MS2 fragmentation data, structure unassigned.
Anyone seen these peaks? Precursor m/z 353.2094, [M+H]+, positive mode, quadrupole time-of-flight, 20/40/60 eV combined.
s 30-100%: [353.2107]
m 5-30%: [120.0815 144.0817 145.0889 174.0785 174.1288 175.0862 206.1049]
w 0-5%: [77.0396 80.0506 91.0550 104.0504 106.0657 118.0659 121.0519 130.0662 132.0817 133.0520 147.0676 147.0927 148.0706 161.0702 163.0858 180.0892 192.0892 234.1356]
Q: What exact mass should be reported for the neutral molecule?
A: 352.2012
Q: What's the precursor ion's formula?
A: C19H25N6O+
Q: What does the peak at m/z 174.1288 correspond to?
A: C12H16N+
Q: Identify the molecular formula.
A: C19H24N6O
Q: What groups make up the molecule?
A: methoxy; aniline nitrogen; benzene ring; piperazine; pyrimidine
Q: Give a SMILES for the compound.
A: CCC1CN(c2ccccc2)CCN1c1cc(COC)nc2ncnn12
